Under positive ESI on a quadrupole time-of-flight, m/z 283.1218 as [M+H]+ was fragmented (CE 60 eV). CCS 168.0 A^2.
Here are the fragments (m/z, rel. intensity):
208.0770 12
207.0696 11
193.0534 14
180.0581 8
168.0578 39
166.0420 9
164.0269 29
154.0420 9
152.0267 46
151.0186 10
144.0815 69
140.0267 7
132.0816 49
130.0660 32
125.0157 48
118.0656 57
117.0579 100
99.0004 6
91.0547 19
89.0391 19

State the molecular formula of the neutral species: C14H19ClN2O2. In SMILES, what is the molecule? Cc1ccc(Cl)cc1N1CCN(CCC(=O)O)CC1. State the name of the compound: 3-[4-(5-chloro-2-methylphenyl)piperazin-1-yl]propanoic acid.
